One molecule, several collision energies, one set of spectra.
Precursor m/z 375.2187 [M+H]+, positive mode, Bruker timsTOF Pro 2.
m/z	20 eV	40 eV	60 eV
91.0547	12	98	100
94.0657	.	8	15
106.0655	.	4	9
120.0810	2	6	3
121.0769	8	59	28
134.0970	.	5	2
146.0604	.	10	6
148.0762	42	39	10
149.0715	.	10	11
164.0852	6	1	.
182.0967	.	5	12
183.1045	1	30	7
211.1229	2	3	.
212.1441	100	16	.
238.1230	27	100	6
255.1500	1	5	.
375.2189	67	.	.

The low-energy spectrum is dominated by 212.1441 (C15H18N+), the high-energy spectrum by 91.0547 (C7H7+).
Dominant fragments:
238.1230 C16H16NO+, 212.1441 C15H18N+, 183.1045 C13H13N+, 182.0967 C13H12N+, 149.0715 C8H9N2O+, 148.0762 C9H10NO+, 121.0769 C7H9N2+, 94.0657 C6H8N+
Molecular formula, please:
C23H26N4O
Structure, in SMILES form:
CCN(Cc1ccccc1)c1ccc(C(=O)NC2CCc3[nH]ncc3C2)cc1
